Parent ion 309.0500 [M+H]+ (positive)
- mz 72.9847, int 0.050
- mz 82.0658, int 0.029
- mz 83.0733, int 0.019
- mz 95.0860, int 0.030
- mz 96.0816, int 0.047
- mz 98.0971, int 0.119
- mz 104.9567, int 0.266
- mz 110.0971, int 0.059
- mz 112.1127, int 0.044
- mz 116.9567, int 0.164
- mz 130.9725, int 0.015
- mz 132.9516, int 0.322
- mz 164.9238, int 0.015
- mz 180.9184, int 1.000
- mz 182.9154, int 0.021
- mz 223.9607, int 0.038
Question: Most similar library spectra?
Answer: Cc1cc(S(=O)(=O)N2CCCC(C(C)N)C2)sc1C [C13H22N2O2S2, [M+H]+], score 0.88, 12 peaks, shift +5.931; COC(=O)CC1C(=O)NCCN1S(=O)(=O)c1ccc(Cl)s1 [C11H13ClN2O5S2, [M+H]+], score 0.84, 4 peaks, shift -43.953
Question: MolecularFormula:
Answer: C11H17ClN2O2S2
Question: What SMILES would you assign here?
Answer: CC1CCCN(S(=O)(=O)c2ccc(Cl)s2)C1CN
Question: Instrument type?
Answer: Bruker timsTOF Pro 2
Question: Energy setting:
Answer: 40 eV
Question: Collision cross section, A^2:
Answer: 169.2
